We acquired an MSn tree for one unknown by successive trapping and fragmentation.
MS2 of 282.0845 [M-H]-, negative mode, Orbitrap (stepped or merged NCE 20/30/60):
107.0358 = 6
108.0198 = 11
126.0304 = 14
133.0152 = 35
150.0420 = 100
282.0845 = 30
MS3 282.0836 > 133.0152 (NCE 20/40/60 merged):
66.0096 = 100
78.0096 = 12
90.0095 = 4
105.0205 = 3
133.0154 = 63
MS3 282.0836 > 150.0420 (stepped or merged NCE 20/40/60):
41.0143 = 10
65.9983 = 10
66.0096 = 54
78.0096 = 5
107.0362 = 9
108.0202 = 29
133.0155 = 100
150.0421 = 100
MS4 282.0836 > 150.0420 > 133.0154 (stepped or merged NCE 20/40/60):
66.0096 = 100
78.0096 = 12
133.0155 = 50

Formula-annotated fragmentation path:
C10H12N5O5- -(C5H11NO4)-> C5HN4O-
C10H12N5O5- -(C5H8O4)-> C5H4N5O- -(H3N)-> C5HN4O-
{"formula": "C10H13N5O5", "class": "Purine nucleosides", "np_class": "Carbohydrates / Nucleosides / Purine nucleos(t)ides", "smiles": "Nc1nc(=O)c2ncn(C3OC(CO)C(O)C3O)c2[nH]1", "name": "guanosine"}
